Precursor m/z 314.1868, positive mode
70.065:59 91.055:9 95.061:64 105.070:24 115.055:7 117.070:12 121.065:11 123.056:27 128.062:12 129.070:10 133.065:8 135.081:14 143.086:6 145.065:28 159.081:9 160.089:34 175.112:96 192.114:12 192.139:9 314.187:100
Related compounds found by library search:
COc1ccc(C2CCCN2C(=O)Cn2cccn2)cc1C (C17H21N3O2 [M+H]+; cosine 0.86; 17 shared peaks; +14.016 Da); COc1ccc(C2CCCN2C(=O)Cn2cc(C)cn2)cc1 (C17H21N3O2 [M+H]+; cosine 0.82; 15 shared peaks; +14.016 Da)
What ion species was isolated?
[M+H]+
Predicted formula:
C18H23N3O2
Formula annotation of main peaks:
175.112 C12H15O+; 160.089 C9H10N3+; 145.065 C10H9O+; 135.081 C9H11O+; 123.056 C6H7N2O+; 105.070 C8H9+; 95.061 C5H7N2+; 70.065 C4H8N+
What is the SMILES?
COc1ccc(C2CCCN2C(=O)Cc2cnn(C)c2)cc1C
Instrument:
Bruker timsTOF Pro 2
Which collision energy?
20/40/60 eV combined
CCS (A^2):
179.6
